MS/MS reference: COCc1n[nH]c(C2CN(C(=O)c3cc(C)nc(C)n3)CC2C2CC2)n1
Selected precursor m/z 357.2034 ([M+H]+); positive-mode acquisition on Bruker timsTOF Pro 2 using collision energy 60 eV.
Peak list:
77.0395;5 <C6H5+>, 79.0549;5 <C6H7+>, 80.0504;5 <C5H6N+>, 91.0551;10 <C7H7+>, 93.0582;5 <C6H7N+>, 107.0613;100 <C6H7N2+>, 108.0815;4 <C7H10N+>, 109.0768;17 <C6H9N2+>, 118.0657;7 <C8H8N+>, 119.0650;6, 130.0655;5, 133.0698;11, 134.0720;6 <C7H8N3+>, 147.0799;8, 160.0876;4 <C9H10N3+>, 243.1613;5
CCS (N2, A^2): 183.4
